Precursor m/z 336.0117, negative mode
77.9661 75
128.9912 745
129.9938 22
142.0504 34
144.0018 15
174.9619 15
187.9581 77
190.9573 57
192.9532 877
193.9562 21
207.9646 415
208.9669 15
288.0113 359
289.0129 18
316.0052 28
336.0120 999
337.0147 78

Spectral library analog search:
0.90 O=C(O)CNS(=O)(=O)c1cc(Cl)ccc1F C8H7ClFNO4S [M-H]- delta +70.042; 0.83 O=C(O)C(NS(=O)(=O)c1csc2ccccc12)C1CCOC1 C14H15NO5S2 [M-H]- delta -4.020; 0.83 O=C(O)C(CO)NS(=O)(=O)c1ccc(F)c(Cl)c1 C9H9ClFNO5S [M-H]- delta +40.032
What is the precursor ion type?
[M-H]-
Enter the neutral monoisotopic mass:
337.0187
Deduce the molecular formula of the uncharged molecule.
C12H13ClFNO5S
How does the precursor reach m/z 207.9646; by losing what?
C6H8O3
Annotation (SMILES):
O=C(O)C(NS(=O)(=O)c1cccc(Cl)c1F)C1CCOC1
Instrument:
Bruker timsTOF Pro 2
CE:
20/40/60 eV combined
Collision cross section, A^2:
166.5
